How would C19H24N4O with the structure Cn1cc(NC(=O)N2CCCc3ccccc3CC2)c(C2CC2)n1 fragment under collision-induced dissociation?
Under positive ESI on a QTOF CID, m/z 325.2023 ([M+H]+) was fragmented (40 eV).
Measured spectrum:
<mz>164.0822 136.0510 145.1015 162.1283 117.0702 119.0862 149.0588 119.0608 122.0749 137.0713 109.0766 95.0617</mz>
<intensity>100 40 11 9 9 8 6 4 4 4 3 3</intensity>
Ion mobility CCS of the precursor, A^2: 179.6
